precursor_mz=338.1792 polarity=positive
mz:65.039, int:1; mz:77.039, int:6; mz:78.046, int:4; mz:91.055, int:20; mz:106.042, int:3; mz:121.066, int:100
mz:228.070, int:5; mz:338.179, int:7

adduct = [M+H]+
formula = C18H27NO3S
diagnostic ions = 91.055 = benzyl/tropylium; 77.039 = phenyl
rdbe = 6
smiles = COc1cccc(CS(=O)CC(=O)NC2CCCCCCC2)c1
instrument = Bruker timsTOF Pro 2
collision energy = stepped 20/40/60 eV
ccs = 180.6
